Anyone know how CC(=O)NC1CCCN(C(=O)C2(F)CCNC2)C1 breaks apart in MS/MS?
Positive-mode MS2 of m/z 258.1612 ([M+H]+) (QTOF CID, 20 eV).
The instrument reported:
above 30% of base peak: 143.119 [C7H15N2O+], 258.162 [C12H21FN3O2+] | 5-30%: 84.081 [C5H10N+], 96.045, 169.098 [C8H13N2O2+], 216.151 [C10H19FN3O+] | below 5%: 126.092 [C7H12NO+], 127.088 [C6H11N2O+], 155.119 [C8H15N2O+], 199.125 [C10H16FN2O+], 229.136 [C11H18FN2O2+], 238.156 [C12H20N3O2+]
CCS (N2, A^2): 158.1
